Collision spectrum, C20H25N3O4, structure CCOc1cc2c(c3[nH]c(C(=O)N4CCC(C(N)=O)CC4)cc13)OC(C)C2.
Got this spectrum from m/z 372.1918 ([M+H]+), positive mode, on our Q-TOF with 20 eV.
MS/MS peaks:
244.0975,"999" <C14H14NO3+>|155.0821,"324" <C7H11N2O2+>|372.1920,"258" <C20H26N3O4+>|112.0764,"128" <C6H10NO+>|129.1031,"71" <C6H13N2O+>|127.0873,"47" <C6H11N2O+>|216.1027,"31" <C13H14NO2+>
CCS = 196.0
